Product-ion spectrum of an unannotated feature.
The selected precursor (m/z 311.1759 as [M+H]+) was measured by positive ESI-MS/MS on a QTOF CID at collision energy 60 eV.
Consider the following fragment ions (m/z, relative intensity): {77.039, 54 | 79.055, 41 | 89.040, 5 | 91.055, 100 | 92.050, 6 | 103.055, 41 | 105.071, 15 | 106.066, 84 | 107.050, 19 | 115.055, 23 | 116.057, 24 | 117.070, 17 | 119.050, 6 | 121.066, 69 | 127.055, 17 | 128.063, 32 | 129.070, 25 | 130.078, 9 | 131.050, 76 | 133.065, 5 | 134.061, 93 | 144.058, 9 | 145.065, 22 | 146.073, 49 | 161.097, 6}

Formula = C19H22N2O2
Name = 3-{[2-(2-methoxyphenyl)pyrrolidin-1-yl]methyl}benzamide
Smiles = COc1ccccc1C1CCCN1Cc1cccc(C(N)=O)c1
